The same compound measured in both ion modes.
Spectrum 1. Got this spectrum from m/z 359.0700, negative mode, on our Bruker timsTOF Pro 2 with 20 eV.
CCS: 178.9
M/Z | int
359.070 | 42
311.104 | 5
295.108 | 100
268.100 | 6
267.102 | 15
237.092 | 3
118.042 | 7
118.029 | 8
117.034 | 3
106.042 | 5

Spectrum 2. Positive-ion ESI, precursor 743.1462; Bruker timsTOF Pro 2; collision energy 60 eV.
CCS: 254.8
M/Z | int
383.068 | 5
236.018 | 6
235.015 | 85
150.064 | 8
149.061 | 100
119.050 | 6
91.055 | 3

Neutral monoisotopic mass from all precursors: 360.0773 from 359.0700 as [M-H]-; 360.0785 from 743.1462 as [2M+Na]+.
Q: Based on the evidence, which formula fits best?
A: C17H16N2O5S
Q: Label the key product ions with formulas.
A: from the [2M+Na]+ precursor, 383.068 C17H16N2NaO5S+; 149.061 C9H9O2+; 119.050 C8H7O+
Q: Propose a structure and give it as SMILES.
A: C(c1noc2ccccc12)S(=O)(=O)NC(C)c1ccc2c(c1)OCO2
